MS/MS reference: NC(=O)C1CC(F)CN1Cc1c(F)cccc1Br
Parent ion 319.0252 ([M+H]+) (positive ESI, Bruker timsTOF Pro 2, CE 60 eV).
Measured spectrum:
{"peak_list": [[107.030,24],[108.037,50,"C7H5F+"],[186.956,100]]}
Collision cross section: 152.2
